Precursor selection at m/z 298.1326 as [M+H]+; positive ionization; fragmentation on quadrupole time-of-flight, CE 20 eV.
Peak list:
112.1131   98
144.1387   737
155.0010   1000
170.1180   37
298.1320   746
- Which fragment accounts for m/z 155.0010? C6H4ClN2O+
- Determine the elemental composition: C14H20ClN3O2
- What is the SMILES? COCC1(C)CCN(C(=O)Nc2cncc(Cl)c2)CC1
